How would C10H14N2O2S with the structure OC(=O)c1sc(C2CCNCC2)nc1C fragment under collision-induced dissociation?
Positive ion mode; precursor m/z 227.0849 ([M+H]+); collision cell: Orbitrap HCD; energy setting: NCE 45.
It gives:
peak_list:
- {mass_to_charge: 210.0589, intensity: 100}
- {mass_to_charge: 82.0652, intensity: 94}
- {mass_to_charge: 144.0116, intensity: 40}
- {mass_to_charge: 140.0531, intensity: 29}
- {mass_to_charge: 95.0730, intensity: 28}
- {mass_to_charge: 94.0652, intensity: 24}
- {mass_to_charge: 227.0855, intensity: 22}
- {mass_to_charge: 166.0689, intensity: 21}
